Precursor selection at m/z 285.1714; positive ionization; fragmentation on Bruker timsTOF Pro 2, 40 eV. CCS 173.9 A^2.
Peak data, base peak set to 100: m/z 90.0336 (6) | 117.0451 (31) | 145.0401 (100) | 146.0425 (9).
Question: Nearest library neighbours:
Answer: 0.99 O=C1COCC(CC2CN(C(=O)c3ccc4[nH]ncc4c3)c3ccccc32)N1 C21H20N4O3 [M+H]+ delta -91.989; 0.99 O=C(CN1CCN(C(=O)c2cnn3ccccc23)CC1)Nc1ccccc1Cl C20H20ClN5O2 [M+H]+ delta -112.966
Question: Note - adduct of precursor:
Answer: [M+H]+
Question: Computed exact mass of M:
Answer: 284.1637
Question: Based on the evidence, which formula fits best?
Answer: C16H20N4O
Question: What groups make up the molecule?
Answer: amide, tertiary amine, benzene ring, piperazine, pyrazole
Question: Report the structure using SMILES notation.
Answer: O=C(c1ccc2[nH]ncc2c1)N1CCN(CC2CC2)CC1
